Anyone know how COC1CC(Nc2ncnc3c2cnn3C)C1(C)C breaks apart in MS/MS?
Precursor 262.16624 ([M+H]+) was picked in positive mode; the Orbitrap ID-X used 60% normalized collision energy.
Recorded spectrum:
         m/e     Relative
    41.03867        0.052
    53.03860        0.210
    55.05426        0.142
    65.03857        0.045
    66.04640        0.029
    71.04912        0.038
    79.05418        0.955
    81.06986        1.000
    95.04916        0.057
   133.05093        0.068
   150.07753        0.124
   176.09329        0.023
